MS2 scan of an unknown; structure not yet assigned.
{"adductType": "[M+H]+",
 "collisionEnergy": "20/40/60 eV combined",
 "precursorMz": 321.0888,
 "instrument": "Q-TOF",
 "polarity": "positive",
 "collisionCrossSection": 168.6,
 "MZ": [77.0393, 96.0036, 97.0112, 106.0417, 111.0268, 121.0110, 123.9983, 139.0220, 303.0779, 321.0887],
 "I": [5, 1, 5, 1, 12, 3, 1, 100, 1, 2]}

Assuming [M+H]+, what neutral mass results? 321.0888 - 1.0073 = 320.0815 Da.
Mass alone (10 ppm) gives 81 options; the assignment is C13H15F3N2O2S, error +2.8 ppm, RDBE 6.
Here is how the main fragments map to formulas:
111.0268 C6H7S+, loss of C7H9F3N2O2
97.0112 C5H5S+, loss of C8H11F3N2O2
Matched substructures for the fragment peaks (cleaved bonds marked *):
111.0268 *c1sccc1CC
97.0112 *Cc1ccsc1*
Correct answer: CCc1ccsc1C(=O)NC1CCN(CC(F)(F)F)C1=O with formula C13H15F3N2O2S
